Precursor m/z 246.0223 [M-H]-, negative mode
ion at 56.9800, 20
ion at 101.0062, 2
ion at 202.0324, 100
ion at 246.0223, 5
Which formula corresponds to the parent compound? C12H9NO3S
Can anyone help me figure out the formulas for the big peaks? 202.0324 C11H8NOS-
Structure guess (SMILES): O=C(O)c1cnc(-c2ccc3c(c2)CCO3)s1
Instrument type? Orbitrap ID-X
Energy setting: NCE 15
